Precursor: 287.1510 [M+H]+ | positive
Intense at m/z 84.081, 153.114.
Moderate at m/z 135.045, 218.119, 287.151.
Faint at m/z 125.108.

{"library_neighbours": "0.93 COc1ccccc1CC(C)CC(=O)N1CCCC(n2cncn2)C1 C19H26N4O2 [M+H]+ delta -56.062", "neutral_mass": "286.1430", "candidate_formulas": "C8H18N10S (+0.2 ppm), C12H19FN4O3 (-1.4 ppm), C15H18N4O2 (+2.6 ppm), C10H18F4N4O (+7.2 ppm), C14H22O6 (+7.3 ppm); 22 CHNOPSFCl formulas within 10 ppm", "formula": "C15H18N4O2", "precursor_ion": "C15H19N4O2+", "fragments": "153.114 C7H13N4+, 135.045 C8H7O2+, 84.081 C5H10N+", "diagnostic_ions": "84.081 = tetrahydropyridinium (piperidine type)", "smiles": "Cc1ccc(O)c(C(=O)N2CCCC(n3ccnn3)C2)c1", "instrument": "Bruker timsTOF Pro 2", "collision_energy": "20 eV", "ccs": "163.4"}
